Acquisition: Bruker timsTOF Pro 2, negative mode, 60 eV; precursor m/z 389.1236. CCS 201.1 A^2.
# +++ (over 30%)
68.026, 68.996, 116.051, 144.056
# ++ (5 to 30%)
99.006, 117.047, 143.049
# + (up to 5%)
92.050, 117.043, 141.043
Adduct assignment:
[M-H]-
Neutral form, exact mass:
390.1304
Formulas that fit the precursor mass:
C15H23ClN4O6 (+0.7 ppm), C19H17F3N4O2 (+1.3 ppm), C9H15F5N10O2 (+2.3 ppm), C12H14F4N10O (+5.3 ppm), C12H27ClN4O6S (-8.0 ppm); 143 CHNOPSFCl formulas within 10 ppm
Based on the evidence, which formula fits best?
C19H17F3N4O2
Exercise: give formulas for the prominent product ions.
144.056 C8H6N3-, 99.006 C2H2F3O-, 68.996 CF3-, 68.026 C2H2N3-
Loss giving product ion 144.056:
C11H10F3NO2
Top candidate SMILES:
O=C(NCc1ccc(COCC(F)(F)F)cc1)c1ccc(-n2cncn2)cc1
Any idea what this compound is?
4-(1H-1,2,4-triazol-1-yl)-N-({4-[(2,2,2-trifluoroethoxy)methyl]phenyl}methyl)benzamide
